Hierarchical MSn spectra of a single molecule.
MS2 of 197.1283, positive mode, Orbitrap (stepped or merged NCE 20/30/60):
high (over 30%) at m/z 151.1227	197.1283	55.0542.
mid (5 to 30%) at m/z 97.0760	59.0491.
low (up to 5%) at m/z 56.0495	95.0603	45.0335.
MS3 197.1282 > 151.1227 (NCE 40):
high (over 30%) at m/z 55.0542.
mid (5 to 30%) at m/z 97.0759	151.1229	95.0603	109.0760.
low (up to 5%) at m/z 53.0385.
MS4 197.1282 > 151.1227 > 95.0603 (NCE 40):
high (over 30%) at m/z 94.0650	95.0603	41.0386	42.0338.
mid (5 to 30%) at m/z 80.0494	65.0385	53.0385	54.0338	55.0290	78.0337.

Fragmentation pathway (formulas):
C10H17N2O2+ -(CH2O2)-> C9H15N2+ -(C4H8)-> C5H7N2+
{"adduct": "[M+H]+", "formula": "C10H16N2O2", "smiles": "Cc1cc(C)n(C(C(=O)O)C(C)C)n1"}
